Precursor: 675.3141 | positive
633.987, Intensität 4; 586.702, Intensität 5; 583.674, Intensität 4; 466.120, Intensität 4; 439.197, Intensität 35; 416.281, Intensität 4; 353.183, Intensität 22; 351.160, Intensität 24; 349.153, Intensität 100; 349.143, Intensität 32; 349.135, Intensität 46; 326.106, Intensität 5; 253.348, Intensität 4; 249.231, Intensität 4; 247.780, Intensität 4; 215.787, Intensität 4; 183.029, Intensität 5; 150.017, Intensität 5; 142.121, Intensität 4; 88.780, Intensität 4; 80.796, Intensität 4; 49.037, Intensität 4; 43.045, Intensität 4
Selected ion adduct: [2M+Na]+. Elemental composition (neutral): C19H22N2O3. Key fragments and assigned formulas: 349.153 C19H22N2NaO3+. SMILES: Cc1ccccc1Oc1ccc(C(=O)NC2CCCOCC2)nc1. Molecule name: 5-(2-methylphenoxy)-N-(oxepan-4-yl)pyridine-2-carboxamide. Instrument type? Bruker timsTOF Pro 2. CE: stepped 20/40/60 eV. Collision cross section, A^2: 268.8.
